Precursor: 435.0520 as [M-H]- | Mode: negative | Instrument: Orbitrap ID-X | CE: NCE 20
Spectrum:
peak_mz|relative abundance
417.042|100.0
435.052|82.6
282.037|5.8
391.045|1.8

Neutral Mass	436.0609
Formula	C19H13BClF3N2O4
Precursor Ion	C19H12BClF3N2O4-
Fragments	417.042 C19H10BClF3N2O3-
Smiles	OB(O)c1cc(Cl)ccc1NC(=O)c1ccc(Oc2ccc(C(F)(F)F)cc2)nc1
Name	HSL-IN-1
